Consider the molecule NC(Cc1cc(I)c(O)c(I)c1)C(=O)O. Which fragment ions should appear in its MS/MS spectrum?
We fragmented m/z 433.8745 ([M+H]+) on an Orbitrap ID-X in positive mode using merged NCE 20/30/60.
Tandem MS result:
[106.0644, 8]; [107.0485, 17]; [133.0517, 10]; [134.0594, 28]; [219.9381, 25]; [232.9462, 8]; [233.9539, 24]; [243.9381, 12];
[259.9570, 12]; [260.9648, 71]; [271.9333, 9]; [289.9437, 56]; [374.8372, 13]; [387.8687, 100]; [416.8477, 21]; [433.8744, 24]
